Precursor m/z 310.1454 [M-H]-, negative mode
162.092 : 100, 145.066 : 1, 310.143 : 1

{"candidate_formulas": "C10H23FN5O3P (+1.4 ppm), C19H21NO3 (+1.7 ppm), C9H22FN7O2S (-4.2 ppm), C14H21F4NO2 (+5.9 ppm); 29 CHNOPSFCl formulas within 10 ppm", "formula": "C19H21NO3", "precursor_ion": "C19H20NO3-", "smiles": "Cc1ccccc1CCC(=O)NCC(C(=O)O)c1ccccc1", "instrument": "Bruker timsTOF Pro 2", "collision_energy": "20 eV", "ccs": "271.4"}
